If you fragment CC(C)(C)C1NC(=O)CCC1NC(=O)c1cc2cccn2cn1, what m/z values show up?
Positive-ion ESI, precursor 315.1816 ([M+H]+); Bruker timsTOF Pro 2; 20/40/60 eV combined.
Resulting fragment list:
MZ & height \\
117.045 & 100 \\
145.040 & 99 \\
297.171 & 73 \\
315.182 & 53 \\
90.034 & 13 \\
162.067 & 11 \\
84.044 & 8 \\
98.060 & 7 \\
154.123 & 7 \\
CCS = 202.7
